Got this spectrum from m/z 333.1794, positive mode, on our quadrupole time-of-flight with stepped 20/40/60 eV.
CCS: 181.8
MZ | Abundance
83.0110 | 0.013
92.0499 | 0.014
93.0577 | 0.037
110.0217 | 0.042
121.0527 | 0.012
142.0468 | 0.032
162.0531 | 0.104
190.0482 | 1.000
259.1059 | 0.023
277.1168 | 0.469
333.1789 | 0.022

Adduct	[M+H]+
Candidate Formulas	C17H27F2O2P (+1.4 ppm), C16H23F3N2O2 (+2.9 ppm), C21H23F3 (-9.2 ppm); 36 CHNOPSFCl formulas within 10 ppm
Formula	C16H23F3N2O2
Fragments	277.1168 C12H16F3N2O2+; 190.0482 C8H7F3NO+; 162.0531 C7H7F3N+; 142.0468 C7H6F2N+; 93.0577 C6H7N+
Smiles	CC1(C)CC(NCc2ccc(OCC(F)(F)F)nc2)C(C)(C)O1
